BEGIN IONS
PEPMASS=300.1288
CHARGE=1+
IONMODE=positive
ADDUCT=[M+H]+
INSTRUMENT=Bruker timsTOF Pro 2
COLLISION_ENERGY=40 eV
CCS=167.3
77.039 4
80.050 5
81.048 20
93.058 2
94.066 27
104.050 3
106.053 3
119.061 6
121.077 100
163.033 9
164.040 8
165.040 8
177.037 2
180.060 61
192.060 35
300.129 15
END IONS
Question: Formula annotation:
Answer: C15H17N5S
Question: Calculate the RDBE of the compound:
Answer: 10
Question: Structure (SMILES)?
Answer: CCc1cc2c(N3CCCC3c3ccn[nH]3)ncnc2s1
